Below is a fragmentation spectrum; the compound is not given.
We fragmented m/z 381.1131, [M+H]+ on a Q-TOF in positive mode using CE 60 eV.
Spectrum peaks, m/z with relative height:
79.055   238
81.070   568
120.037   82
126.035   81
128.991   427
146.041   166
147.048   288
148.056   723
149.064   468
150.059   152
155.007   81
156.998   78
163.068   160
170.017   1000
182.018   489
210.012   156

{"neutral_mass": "380.1051", "precursor_ion": "C17H19ClFN4O3+", "fragments": "128.991 C6H3ClF+; 81.070 C6H9+; 79.055 C6H7+", "formula": "C17H18ClFN4O3", "rdbe": "10", "groups": "carboxylic acid; amide; benzene ring; aryl fluoride; aryl chloride", "name": "4-[1-(3-chloro-4-fluorophenyl)-5-methyl-1H-1,2,3-triazole-4-amido]cyclohexane-1-carboxylic acid", "smiles": "c1(C(=O)NC2CCC(C(=O)O)CC2)nnn(-c2ccc(F)c(Cl)c2)c1C"}
